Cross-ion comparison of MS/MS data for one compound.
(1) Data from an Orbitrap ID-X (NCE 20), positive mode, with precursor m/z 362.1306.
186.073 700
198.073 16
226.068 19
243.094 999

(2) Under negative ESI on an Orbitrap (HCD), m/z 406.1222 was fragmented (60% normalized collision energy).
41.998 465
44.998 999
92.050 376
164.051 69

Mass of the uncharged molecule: 361.1233 from 362.1306 as [M+H]+, 361.1240 from 406.1222 as [M+HCOO]-.
formula: C18H17F2N3O3
fragments: from the [M+H]+ precursor, 243.094 C11H13F2N2O2+, 186.073 C9H10F2NO+
smiles: COc1cc(F)c(C2CNC(=O)C2NC(=O)Nc2ccccc2)c(F)c1
